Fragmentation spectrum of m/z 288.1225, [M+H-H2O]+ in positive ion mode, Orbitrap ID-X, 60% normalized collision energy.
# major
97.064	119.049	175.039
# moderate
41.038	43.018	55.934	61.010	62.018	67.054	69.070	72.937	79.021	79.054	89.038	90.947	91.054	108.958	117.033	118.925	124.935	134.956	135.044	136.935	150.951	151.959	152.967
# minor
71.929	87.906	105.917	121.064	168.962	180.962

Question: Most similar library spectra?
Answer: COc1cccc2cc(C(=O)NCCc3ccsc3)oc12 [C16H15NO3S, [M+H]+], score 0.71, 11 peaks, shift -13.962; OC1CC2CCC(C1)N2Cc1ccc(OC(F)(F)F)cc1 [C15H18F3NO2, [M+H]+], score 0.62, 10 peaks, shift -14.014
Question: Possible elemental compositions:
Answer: C16H19NO5 (-1.8 ppm), C12H15F4N5 (-1.9 ppm), C9H19N7O3S (-4.0 ppm); 15 CHNOPSFCl formulas within 5 ppm
Question: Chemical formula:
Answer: C16H19NO5
Question: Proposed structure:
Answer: COc1cccc2cc(C(=O)NCC3(O)CCOCC3)oc12
